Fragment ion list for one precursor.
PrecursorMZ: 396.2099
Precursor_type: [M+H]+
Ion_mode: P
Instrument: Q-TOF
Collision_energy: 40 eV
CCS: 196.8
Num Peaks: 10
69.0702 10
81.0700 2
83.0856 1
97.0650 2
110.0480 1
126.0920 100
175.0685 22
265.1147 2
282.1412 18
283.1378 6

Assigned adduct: [M+H]+. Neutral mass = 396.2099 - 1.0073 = 395.2026 Da.
Of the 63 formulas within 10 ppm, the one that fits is C20H27F2N3O3 (+1.5 ppm, RDBE 8).
Peak-by-peak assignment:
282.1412 C14H18F2N3O+, loss of C6H10O2
175.0685 C7H9F2N2O+, loss of C13H19NO2
126.0920 C7H12NO+, loss of C13H16F2N2O2
69.0702 C5H9+, loss of C15H19F2N3O3
Substructure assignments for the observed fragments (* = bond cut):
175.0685 *Nc1cccc(OCC(F)F)n1
69.0702 *C1CCCC1
The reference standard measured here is 4-cyclopentaneamido-N-[6-(2,2-difluoroethoxy)pyridin-2-yl]cyclohexane-1-carboxamide, C20H27F2N3O3, O=C(Nc1cccc(OCC(F)F)n1)C1CCC(NC(=O)C2CCCC2)CC1.
